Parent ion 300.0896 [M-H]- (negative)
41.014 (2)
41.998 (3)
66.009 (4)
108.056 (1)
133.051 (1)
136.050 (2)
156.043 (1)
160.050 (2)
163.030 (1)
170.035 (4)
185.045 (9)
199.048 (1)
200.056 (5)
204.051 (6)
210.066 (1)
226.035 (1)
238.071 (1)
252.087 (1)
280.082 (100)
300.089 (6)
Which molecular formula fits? C14H12FN5O2. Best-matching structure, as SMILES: Cc1nc2nc(NC(=O)c3ccccc3F)[nH]n2c(=O)c1C. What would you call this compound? 2-fluoro-N-(7-hydroxy-5,6-dimethyl[1,2,4]triazolo[1,5-a]pyrimidin-2-yl)benzamide. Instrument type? Orbitrap ID-X. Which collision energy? NCE 20/30/60 merged.
